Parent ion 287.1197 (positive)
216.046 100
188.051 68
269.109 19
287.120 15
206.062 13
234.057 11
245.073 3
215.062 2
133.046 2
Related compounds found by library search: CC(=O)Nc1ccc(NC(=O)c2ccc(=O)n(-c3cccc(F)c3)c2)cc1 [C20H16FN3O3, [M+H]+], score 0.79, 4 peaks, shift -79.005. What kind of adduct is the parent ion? [M+H]+. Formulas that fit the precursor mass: C10H21Cl2FN4 (-1.1 ppm), C16H15FN2O2 (+2.3 ppm), C12H21ClF2O3 (-8.1 ppm); 31 CHNOPSFCl formulas within 10 ppm. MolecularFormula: C16H15FN2O2. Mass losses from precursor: H2O (water) to 269.109. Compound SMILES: CC1CC1NC(=O)c1ccc(Oc2cccc(F)c2)cn1. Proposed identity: 5-(3-fluorophenoxy)-N-[(1R,2R)-2-methylcyclopropyl]pyridine-2-carboxamide. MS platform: Bruker timsTOF Pro 2. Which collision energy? 20 eV. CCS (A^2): 171.4.
